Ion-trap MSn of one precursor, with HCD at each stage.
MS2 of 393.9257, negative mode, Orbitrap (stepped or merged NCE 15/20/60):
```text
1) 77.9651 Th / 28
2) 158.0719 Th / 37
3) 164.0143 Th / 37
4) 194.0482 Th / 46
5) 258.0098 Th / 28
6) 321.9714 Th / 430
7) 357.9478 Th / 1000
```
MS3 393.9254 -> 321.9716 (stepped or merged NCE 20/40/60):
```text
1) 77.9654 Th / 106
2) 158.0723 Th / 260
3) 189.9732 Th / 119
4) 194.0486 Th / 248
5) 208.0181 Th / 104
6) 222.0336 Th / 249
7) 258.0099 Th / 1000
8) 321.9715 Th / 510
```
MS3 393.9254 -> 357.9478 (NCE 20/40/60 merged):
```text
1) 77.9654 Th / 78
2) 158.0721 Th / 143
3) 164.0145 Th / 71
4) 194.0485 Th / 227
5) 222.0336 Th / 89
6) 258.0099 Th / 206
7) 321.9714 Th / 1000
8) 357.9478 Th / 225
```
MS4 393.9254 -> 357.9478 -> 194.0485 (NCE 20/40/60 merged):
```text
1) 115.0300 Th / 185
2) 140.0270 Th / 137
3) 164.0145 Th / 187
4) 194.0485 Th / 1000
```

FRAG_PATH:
C9H11Cl3N3O4S2- -(Cl2H2)-> C9H9ClN3O4S2-
C9H11Cl3N3O4S2- -(ClH)-> C9H10Cl2N3O4S2-
adduct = [M+Cl]-
formula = C9H11Cl2N3O4S2
class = Benzothiadiazines
smiles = CN1C(CCl)Nc2cc(Cl)c(S(N)(=O)=O)cc2S1(=O)=O
name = methyclothiazide
